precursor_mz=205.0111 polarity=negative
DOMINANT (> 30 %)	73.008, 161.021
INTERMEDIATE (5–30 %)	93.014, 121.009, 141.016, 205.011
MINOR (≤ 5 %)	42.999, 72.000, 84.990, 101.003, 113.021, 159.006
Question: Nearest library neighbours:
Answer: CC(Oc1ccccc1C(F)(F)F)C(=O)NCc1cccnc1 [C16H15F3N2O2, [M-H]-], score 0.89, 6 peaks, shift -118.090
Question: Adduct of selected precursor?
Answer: [M-H]-
Question: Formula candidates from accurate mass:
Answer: C6H10N2O2S2 (0.0 ppm), C6H2N6O3 (-2.2 ppm), C8H5F3O3 (-3.4 ppm); 6 CHNOPSFCl formulas within 5 ppm
Question: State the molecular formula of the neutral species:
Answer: C8H5F3O3
Question: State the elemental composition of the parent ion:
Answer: C8H4F3O3-
Question: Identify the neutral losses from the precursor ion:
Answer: CO2 (carbon dioxide) to 161.021
Question: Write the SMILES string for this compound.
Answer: O=C(O)c1cc(O)cc(C(F)(F)F)c1
Question: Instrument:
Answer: Orbitrap ID-X, MSn scans merged into one pseudo-MS2
Question: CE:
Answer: merged NCE 20/30/40/60
